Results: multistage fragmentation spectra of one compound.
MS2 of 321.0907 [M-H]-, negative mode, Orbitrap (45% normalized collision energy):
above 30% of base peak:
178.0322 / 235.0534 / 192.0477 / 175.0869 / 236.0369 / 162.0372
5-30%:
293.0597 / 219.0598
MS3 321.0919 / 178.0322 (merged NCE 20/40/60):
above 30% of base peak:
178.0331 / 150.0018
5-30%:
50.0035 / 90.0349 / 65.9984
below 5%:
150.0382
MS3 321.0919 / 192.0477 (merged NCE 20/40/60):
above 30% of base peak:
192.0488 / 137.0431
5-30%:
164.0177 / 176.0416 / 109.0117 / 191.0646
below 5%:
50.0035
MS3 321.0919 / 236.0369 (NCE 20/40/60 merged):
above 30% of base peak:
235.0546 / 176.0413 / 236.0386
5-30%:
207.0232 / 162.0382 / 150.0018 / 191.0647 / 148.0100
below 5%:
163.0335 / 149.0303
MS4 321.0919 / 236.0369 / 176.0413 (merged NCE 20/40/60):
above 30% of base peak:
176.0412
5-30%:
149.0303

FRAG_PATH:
C15H17N2O4S-, minus C6H9NO3 gives C9H8NOS-
C15H17N2O4S-, minus C5H7NO3 gives C10H10NOS-
1. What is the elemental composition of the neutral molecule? C15H18N2O4S
2. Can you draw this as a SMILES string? CNC(=O)c1c(NC(=O)C2=COCCO2)sc2c1CCCC2
